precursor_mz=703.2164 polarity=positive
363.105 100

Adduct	[2M+Na]+
Formula	C15H15F3N4O2
Precursor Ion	C30H30F6N8NaO4+
Instrument	Bruker timsTOF Pro 2
Collision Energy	40 eV
Ccs	236.0
